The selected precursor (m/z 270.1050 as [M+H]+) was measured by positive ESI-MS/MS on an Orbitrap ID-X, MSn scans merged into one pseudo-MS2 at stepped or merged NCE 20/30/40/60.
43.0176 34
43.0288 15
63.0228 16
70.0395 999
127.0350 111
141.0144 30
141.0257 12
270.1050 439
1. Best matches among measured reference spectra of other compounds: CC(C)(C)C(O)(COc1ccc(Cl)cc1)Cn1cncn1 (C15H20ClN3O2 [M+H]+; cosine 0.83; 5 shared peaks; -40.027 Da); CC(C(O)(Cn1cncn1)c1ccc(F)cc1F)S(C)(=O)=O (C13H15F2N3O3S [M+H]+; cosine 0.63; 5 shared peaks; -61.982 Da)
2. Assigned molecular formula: C12H13F2N3O2
3. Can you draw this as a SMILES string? CC(O)C(O)(Cn1cncn1)c1ccc(F)cc1F
